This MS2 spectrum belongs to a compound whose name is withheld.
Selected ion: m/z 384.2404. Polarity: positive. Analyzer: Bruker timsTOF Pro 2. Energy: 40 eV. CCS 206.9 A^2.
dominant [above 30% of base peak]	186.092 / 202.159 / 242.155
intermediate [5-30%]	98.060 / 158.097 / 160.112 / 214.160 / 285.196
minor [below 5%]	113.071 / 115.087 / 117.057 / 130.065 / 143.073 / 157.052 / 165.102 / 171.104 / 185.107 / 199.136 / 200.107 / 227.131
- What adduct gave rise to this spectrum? [M+H]+
- Best-matching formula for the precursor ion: C21H30N5O2+
- Which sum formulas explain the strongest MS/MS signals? 227.131 C13H15N4+; 185.107 C12H13N2+; 157.052 C8H5N4+; 98.060 C5H8NO+
- Formula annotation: C21H29N5O2
- Any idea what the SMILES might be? CCCc1c(C(=O)NC2CCN(C)C2=O)nnn1-c1ccc(C(C)(C)C)cc1
